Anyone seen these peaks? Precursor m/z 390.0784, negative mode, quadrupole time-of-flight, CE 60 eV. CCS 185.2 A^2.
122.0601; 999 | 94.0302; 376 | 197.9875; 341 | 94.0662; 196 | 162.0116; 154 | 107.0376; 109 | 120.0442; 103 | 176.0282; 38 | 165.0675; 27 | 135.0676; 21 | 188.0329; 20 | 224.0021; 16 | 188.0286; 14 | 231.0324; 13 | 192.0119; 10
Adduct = [M-H]-
Neutral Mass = 391.0854
Formula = C19H19Cl2N3O2
Smiles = CCc1cc(C(=O)NCCc2c(C)[nH]c3c(Cl)ccc(Cl)c23)cc(=O)[nH]1
